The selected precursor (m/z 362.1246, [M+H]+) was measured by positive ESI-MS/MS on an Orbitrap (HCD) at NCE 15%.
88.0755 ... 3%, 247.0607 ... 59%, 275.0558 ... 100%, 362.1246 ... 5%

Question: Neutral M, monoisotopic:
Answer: 361.1162
Question: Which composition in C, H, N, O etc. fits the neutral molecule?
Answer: C18H19NO7
Question: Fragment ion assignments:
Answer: 275.0558 C14H11O6+, 247.0607 C13H11O5+
Question: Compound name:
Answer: 7-Hydroxy-6-methoxy-4-methyl-3-(2-morpholino-2-oxoethyl)-2-oxo-2H-chromene-8-carbaldehyde
Question: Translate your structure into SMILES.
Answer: COc1cc2c(C)c(CC(=O)N3CCOCC3)c(=O)oc2c(C=O)c1O
